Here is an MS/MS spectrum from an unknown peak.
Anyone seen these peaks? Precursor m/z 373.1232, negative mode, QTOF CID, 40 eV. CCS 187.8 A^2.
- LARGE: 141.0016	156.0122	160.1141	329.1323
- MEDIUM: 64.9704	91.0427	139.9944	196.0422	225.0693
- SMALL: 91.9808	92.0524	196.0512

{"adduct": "[M-H]-", "formula": "C19H22N2O4S", "smiles": "CC(CNS(=O)(=O)c1ccc(C(=O)O)cc1)N1CCc2ccccc2C1"}
